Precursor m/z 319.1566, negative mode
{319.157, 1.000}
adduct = [M-H]-
neutral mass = 320.1637
candidate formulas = C19H20N4O (+0.5 ppm), C11H21F5N4O (+1.0 ppm), C19H28S2 (+2.0 ppm), C11H24N6O3S (+2.6 ppm), C18H24O5 (+4.7 ppm); 14 CHNOPSFCl formulas within 5 ppm
formula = C19H20N4O
instrument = Orbitrap ID-X
collision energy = 20% (normalized)
